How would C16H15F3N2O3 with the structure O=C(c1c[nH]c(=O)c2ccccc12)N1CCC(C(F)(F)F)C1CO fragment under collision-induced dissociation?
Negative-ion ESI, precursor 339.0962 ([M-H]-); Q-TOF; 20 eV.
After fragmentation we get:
strong (>30%): 339.0960 319.0904
medium (5-30%): 289.0800 269.0743 279.0776 299.0847
weak (<5%): 187.0514 199.0516 144.0455
CCS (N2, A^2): 173.6
